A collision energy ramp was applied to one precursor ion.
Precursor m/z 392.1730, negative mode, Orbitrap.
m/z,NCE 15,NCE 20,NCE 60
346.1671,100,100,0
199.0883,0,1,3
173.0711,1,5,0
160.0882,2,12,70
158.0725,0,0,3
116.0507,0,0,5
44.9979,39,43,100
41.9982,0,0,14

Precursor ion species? [M+HCOO]-. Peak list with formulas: 346.1671 C20H20N5O-, 160.0882 C9H10N3-, 41.9982 CNO-. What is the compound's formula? C20H21N5O. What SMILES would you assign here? n1cc(CCCNC(=O)Cn2ccc3ccccc32)cn2nc(C)cc12.
